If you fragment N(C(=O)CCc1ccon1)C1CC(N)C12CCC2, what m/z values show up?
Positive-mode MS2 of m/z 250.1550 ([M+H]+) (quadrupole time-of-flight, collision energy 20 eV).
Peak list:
77.0384 (55), 93.0697 (105), 110.0937 (48), 124.0401 (999), 146.0972 (34), 215.1207 (36), 231.1367 (35), 232.1428 (64), 250.1554 (996)
